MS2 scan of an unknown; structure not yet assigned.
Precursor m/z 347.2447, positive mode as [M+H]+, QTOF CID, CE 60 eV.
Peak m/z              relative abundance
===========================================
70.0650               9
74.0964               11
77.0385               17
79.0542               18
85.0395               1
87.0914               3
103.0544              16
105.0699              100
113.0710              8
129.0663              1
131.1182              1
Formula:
C19H30N4O2
Top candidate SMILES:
CCN(CC)C(=O)CNC(=O)NC1CCN(C(C)c2ccccc2)C1
Common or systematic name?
N,N-diethyl-2-({[1-(1-phenylethyl)pyrrolidin-3-yl]carbamoyl}amino)acetamide
